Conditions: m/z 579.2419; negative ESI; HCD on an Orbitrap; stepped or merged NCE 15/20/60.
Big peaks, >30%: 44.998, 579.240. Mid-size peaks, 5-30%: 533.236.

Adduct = [M+HCOO]-
Neutral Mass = 534.2442
Candidate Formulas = C26H31FN10S (-0.2 ppm), C30H32F2N4O3 (-1.0 ppm), C21H34F3N8O3P (-1.2 ppm), C25H41ClF5O2P (-3.0 ppm), C27H33F3N4O4 (-3.2 ppm); 173 CHNOPSFCl formulas within 5 ppm
Formula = C30H32F2N4O3
Fragments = 533.236 C30H31F2N4O3-
Smiles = COC1CCC(n2c(C3CCCC(=O)N3c3ccc(F)c(F)c3)nc3cc(-c4c(C)noc4C)ccc32)CC1
Name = Inobrodib
